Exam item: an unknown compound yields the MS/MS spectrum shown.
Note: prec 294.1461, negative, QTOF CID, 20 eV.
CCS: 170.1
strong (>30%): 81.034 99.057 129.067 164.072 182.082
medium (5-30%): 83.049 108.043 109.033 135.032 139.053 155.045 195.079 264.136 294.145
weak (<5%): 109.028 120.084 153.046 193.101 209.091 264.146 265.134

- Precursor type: [M-H]-
- Exact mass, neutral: 295.1532
- What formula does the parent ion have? C14H20N3O4-
- Peak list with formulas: 264.136 C13H18N3O3-; 164.072 C9H10NO2-; 155.045 C6H7N2O3-; 135.032 C7H5NO2-; 129.067 C5H9N2O2-; 99.057 C4H7N2O-; 83.049 C5H7O-; 81.034 C5H5O-
- Which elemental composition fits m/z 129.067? C5H9N2O2-
- What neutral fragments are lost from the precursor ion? CH2O (formaldehyde) to 264.136
- Suggest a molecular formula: C14H21N3O4
- What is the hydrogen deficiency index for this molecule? 6
- Substructures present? amide; morpholine
- Best-matching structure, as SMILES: CCc1noc(CC)c1CC(=O)N1CCOCC1C(N)=O
